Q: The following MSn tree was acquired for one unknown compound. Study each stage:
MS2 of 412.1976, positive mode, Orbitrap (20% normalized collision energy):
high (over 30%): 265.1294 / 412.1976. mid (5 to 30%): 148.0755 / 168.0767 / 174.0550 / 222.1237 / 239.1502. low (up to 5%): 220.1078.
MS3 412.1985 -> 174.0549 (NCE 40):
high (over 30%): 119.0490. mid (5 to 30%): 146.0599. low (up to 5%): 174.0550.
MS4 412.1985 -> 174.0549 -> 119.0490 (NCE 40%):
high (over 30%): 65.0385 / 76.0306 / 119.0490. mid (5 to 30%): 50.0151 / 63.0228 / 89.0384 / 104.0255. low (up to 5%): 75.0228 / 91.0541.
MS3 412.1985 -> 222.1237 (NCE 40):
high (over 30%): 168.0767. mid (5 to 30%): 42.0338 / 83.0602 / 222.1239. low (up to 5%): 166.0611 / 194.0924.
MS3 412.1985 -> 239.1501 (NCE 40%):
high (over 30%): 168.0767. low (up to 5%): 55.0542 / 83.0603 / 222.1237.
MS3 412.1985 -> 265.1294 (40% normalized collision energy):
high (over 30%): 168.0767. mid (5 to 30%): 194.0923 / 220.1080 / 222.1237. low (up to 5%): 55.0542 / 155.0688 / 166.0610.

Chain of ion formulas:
C21H26N5O4+ -(C11H18N4O2)-> C10H8NO2+ -(C2HNO)-> C8H7O+
C21H26N5O4+ -(C10H10N2O2)-> C11H16N3O2+
C21H26N5O4+ -(C10H7NO2)-> C11H19N4O2+
C21H26N5O4+ -(C9H9NO)-> C12H17N4O3+
Adduct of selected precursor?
[M+H]+
What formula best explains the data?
C21H25N5O4
Molecular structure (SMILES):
COc1ccc2cc(C(=O)NC3CCN(c4cn(C)c(=O)n(C)c4=O)CC3)[nH]c2c1
